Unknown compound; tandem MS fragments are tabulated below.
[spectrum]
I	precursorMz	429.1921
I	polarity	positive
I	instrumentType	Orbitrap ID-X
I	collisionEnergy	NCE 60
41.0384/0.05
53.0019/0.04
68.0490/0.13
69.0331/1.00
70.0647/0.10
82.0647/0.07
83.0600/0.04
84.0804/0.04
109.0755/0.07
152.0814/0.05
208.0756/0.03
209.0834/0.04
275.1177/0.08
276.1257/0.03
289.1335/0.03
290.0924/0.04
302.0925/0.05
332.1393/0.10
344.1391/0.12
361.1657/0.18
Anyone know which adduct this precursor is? [M+H]+. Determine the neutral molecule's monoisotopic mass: 428.1848. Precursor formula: C25H25N4O3+. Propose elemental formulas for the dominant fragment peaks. 361.1657 C21H21N4O2+; 344.1391 C21H18N3O2+; 332.1393 C20H18N3O2+; 69.0331 C4H5O+; 68.0490 C4H6N+. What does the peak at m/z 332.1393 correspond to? C20H18N3O2+. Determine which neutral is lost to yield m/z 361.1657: C4H4O. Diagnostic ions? 70.0647 = pyrrolinium (proline/pyrrolidine immonium). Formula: C25H24N4O3. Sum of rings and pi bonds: 16. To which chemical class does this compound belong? Organoheterocyclic compounds > Benzofurans > Phenylbenzofurans. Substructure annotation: amide; benzene ring; pyrrolidine; furan. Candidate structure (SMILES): O=C(C1CC1)N1CCC(Cc2n[nH]c(=O)n2-c2ccc(-c3ccc4occc4c3)cc2)C1.
